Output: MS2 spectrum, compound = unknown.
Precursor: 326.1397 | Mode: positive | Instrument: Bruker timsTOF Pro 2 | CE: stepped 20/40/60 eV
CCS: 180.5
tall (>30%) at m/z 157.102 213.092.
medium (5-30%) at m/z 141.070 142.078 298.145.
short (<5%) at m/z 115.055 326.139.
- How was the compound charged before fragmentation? [M+H]+
- Which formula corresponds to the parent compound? C19H19NO4
- Give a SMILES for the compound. Cc1ccc(OC(C)C(=O)Oc2ccc3c(c2)CCC(=O)N3)cc1
